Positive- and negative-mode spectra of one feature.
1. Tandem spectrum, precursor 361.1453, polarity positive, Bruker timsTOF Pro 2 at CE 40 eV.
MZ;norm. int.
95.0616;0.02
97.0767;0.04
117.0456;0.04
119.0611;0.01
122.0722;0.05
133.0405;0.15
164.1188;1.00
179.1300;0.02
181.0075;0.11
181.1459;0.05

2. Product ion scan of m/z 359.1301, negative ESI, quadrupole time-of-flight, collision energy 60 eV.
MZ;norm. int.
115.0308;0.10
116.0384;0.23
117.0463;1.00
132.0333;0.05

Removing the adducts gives 360.1380 from 361.1453 as [M+H]+, 360.1374 from 359.1301 as [M-H]-.
Which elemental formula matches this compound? C16H20N6O2S. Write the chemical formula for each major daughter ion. from the [M-H]- precursor, 117.0463 C7H5N2-; 116.0384 C7H4N2-; 115.0308 C7H3N2-. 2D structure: CC(C)c1nc2n(n1)CCCC2NS(=O)(=O)c1c[nH]c2ncccc12. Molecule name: N-[2-(propan-2-yl)-5H,6H,7H,8H-[1,2,4]triazolo[1,5-a]pyridin-8-yl]-1H-pyrrolo[2,3-b]pyridine-3-sulfonamide.
